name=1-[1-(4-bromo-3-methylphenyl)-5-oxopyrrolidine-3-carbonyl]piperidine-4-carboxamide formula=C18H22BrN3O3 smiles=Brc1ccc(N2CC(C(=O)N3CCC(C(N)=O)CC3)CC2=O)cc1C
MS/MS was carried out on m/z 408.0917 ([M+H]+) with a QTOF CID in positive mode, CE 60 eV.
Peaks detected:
[84.0813, 4%] [C5H10N+]
[91.0546, 3%] [C7H7+]
[112.0767, 11%] [C6H10NO+]
[118.0660, 15%] [C8H8N+]
[119.0731, 23%] [C8H9N+]
[138.0919, 7%] [C8H12NO+]
[144.0819, 2%] [C10H10N+]
[166.0860, 3%] [C9H12NO2+]
[168.9654, 6%] [C7H6Br+]
[183.1137, 3%] [C9H15N2O2+]
[197.9916, 100%] [C8H9BrN+]
Collision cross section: 187.0
